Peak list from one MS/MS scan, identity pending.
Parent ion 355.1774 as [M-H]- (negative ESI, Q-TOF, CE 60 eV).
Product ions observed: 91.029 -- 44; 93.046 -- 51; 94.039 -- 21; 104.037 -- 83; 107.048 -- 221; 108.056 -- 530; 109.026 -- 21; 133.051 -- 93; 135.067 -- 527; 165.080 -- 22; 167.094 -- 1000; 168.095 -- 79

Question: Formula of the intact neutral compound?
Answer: C19H24N4O3
Question: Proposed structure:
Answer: COC1CN(C(=O)Cc2cccc(OCC=CC)c2)CC1c1c[nH]nn1
